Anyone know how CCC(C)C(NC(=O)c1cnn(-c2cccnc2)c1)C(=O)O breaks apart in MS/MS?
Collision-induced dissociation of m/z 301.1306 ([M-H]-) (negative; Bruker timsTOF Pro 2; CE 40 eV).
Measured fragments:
(82.0653 | 2), (93.0445 | 36), (110.0980 | 5), (117.0456 | 100), (119.0612 | 3), (144.0570 | 63), (145.0405 | 4), (158.0347 | 5), (174.0667 | 5), (200.0707 | 5), (230.1292 | 18)
CCS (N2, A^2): 191.6
